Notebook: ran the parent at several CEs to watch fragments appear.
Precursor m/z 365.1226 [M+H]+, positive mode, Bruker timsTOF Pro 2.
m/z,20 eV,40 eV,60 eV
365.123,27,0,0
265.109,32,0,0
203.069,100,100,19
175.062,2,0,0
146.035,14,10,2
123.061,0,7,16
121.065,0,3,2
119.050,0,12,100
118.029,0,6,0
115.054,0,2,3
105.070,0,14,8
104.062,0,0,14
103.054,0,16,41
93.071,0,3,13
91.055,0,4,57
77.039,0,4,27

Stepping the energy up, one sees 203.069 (C10H10F3O+) lose its lead to 119.050 (C8H7O+).
{"formula": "C17H15F3N4O2", "smiles": "c1cc2[nH]nnc2cc1C(=O)NCc1ccc(COCC(F)(F)F)cc1"}
